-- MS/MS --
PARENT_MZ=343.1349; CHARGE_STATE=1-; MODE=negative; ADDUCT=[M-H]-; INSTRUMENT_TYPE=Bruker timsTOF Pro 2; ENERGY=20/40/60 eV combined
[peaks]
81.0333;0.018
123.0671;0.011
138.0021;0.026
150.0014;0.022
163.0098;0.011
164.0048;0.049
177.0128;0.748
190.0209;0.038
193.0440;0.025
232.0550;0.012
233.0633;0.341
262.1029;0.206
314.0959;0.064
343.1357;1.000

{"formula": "C16H20N6OS", "smiles": "C1CN(Cc2nc[nH]n2)CCN1c1nc2ccc(OCC)cc2s1"}
